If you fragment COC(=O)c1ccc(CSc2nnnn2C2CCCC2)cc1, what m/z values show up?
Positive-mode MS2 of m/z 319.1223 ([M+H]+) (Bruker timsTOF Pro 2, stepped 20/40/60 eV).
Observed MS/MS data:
77.0385,7 "C6H5+"
78.0461,4 "C6H6+"
90.0466,7 "C7H6+"
91.0543,8 "C7H7+"
118.0416,6 "C6H4N3+"
121.0108,4 "C7H5S+"
121.0651,76 "C8H9O+"
149.0059,17 "C8H5OS+"
149.0601,100 "C9H9O2+"
219.0338,22 "C9H7N4OS+"
251.0598,10 "C10H11N4O2S+"
287.0965,3 "C14H15N4OS+"
319.1222,3 "C15H19N4O2S+"
